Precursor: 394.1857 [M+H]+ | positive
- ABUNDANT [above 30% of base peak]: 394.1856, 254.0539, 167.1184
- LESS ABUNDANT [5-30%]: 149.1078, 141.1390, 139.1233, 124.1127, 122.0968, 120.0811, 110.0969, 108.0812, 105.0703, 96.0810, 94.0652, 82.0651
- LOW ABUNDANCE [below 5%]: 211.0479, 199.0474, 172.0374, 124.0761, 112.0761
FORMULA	C19H22F3N5O
FRAGMENTS	254.0539 C11H7F3N3O+; 167.1184 C9H15N2O+; 141.1390 C8H17N2+; 139.1233 C8H15N2+; 122.0968 C8H12N+
SMILES	O=C(Nc1cnn(-c2ccc(C(F)(F)F)cc2)c1)N1CCC2CNCC2CC1
NAME	(3aR,8aS)-N-{1-[4-(trifluoromethyl)phenyl]-1H-pyrazol-4-yl}-decahydropyrrolo[3,4-d]azepine-6-carboxamide
INSTRUMENT	Bruker timsTOF Pro 2
COLLISION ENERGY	stepped 20/40/60 eV
CCS	201.6
